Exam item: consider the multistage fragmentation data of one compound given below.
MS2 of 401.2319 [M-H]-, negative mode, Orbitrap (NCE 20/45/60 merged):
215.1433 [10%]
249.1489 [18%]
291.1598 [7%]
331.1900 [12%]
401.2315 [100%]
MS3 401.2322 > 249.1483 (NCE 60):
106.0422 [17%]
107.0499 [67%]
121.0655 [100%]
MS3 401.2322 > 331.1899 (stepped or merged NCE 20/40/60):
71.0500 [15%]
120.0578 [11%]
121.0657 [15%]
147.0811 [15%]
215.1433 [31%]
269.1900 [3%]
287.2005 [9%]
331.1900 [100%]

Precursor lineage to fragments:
C24H33O5- -(C9H12O2)-> C15H21O3-
C24H33O5- -(C4H6O)-> C20H27O4-
Q: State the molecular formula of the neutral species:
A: C24H34O5
Q: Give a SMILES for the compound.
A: CC(CCC(=O)O)C1CCC2C3C(=O)CC4CC(=O)CCC4(C)C3CC(=O)C12C
Q: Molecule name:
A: dehydrocholic acid
